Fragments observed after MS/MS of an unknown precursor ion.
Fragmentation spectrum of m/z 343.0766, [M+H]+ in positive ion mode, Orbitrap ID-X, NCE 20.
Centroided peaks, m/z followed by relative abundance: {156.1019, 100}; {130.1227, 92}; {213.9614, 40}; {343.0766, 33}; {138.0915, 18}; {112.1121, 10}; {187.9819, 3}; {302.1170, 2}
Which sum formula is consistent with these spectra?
C13H19BrN4O2
Q: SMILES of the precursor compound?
CC1(C)CN(C(=O)NCc2ncc(Br)cn2)CCC1O
